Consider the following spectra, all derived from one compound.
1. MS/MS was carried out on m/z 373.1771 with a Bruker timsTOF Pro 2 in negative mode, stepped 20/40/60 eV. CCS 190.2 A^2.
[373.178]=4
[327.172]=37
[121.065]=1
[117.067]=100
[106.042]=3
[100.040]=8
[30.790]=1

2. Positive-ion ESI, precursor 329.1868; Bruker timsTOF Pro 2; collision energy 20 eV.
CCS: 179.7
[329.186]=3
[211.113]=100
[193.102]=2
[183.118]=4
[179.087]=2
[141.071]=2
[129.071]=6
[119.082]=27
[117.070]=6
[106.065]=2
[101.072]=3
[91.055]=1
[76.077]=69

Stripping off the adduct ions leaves 328.1789 from 373.1771 as [M+HCOO]-; 328.1795 from 329.1868 as [M+H]+.
What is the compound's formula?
C19H24N2O3
Assigned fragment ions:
from the [M+HCOO]- precursor, 327.172 C19H23N2O3-, 117.067 C4H9N2O2-, 106.042 C7H6O-, 100.040 C4H6NO2-
SMILES:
COc1cccc(CC(NC(=O)NCC(C)O)c2ccccc2)c1
